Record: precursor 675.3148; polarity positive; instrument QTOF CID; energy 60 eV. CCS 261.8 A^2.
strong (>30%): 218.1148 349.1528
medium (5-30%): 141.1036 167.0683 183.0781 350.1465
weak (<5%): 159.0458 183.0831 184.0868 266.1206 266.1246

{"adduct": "[2M+Na]+", "neutral_mass": "326.1630", "formula": "C19H22N2O3", "fragments": "349.1528 C19H22N2NaO3+, 218.1148 C11H17NNaO2+, 183.0781 C11H12NaO+, 159.0458 C10H7O2+, 141.1036 C7H13N2O+", "smiles": "O=C(CC1CNCCO1)NCc1ccccc1Oc1ccccc1"}
